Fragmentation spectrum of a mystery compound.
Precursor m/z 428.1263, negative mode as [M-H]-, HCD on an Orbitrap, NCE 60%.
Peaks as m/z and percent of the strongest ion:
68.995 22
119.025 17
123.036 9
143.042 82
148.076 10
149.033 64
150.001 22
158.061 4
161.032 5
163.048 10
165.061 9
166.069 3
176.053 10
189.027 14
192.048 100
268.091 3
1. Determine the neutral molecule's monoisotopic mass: 429.1334
2. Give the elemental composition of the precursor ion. C19H21F3N3O3S-
3. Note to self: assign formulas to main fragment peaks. 149.033 C5H4F3N2-, 143.042 C6H5F2N2-, 68.995 CF3-
4. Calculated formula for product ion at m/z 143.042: C6H5F2N2-
5. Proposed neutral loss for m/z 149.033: C14H17NO3S
6. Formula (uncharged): C19H22F3N3O3S
7. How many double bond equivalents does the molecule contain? 9
8. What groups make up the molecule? ester, amide, thiophene, pyrazole, trifluoromethyl
9. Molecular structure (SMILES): CCOC(=O)c1c(NC(=O)Cn2nc(C(F)(F)F)cc2C)sc2c1CCC(C)C2
